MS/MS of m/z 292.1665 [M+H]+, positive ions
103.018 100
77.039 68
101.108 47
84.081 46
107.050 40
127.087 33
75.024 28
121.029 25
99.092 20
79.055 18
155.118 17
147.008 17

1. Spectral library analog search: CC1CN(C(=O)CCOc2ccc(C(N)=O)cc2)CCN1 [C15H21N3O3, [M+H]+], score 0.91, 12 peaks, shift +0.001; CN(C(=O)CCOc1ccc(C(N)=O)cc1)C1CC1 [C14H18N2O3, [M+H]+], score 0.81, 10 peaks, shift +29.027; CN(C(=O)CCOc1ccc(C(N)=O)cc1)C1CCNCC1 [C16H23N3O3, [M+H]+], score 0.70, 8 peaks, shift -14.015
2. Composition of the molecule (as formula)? C15H21N3O3
3. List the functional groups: amide; secondary amine; benzene ring; piperazine
4. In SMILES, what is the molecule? CC1CNCCN1C(=O)CCOc1ccc(C(N)=O)cc1
5. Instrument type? Bruker timsTOF Pro 2
6. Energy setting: 60 eV
7. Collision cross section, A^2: 159.9
